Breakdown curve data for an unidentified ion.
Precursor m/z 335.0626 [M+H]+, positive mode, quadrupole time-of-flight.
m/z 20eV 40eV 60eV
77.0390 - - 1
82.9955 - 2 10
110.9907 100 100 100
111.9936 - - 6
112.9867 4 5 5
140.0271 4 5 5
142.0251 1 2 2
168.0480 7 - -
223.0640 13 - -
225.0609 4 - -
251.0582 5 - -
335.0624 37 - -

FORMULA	C16H15ClN2O2S
SMILES	CN(C(=O)c1cccs1)C1CCN(c2ccccc2Cl)C1=O
